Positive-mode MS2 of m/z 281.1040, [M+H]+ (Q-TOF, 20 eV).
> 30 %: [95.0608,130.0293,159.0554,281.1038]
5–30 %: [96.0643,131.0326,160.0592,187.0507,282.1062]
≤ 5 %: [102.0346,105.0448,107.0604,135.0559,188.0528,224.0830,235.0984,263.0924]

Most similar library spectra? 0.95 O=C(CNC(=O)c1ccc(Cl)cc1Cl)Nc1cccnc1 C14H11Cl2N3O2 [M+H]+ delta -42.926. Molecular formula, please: C15H12N4O2. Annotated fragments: 159.0554 C9H7N2O+; 130.0293 C8H4NO+; 95.0608 C5H7N2+. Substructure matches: amide; nitrile; benzene ring; pyridine. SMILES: N#Cc1ccc(C(=O)NCC(=O)Nc2cccnc2)cc1.
